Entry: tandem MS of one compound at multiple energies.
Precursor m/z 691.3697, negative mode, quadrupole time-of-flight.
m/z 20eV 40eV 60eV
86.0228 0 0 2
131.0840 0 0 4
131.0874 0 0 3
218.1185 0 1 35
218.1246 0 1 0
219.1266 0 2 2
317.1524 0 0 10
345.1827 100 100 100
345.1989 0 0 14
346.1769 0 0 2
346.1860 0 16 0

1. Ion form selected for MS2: [2M-H]-
2. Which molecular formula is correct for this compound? C19H26N2O4
3. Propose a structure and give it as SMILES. c1cccc(C2(C(=O)N3CCOC(CN(C)CC(=O)O)C3)CCC2)c1
